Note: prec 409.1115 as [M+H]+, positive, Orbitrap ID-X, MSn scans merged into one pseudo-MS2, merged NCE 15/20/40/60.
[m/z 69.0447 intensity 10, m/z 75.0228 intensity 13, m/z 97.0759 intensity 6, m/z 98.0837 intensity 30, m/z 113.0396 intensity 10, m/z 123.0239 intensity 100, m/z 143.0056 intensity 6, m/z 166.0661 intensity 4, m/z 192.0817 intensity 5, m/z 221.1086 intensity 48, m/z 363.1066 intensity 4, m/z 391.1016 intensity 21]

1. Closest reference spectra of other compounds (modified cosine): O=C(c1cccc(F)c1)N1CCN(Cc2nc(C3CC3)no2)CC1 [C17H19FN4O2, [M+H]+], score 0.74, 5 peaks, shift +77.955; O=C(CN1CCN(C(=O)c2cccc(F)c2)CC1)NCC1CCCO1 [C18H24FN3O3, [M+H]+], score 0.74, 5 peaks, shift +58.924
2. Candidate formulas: C15H28Cl2F2N2S2 (+0.8 ppm), C21H14F2N4O3 (+2.0 ppm), C20H19ClF2N2O3 (-2.5 ppm), C14H24Cl2F2N2O5 (+2.9 ppm), C17H13FN10S (+3.1 ppm); 109 CHNOPSFCl formulas within 5 ppm
3. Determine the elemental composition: C20H19ClF2N2O3
4. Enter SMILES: c1cc(F)ccc1C(=O)N1CCCN(C(=O)C(O)c2ccc(Cl)cc2F)CC1
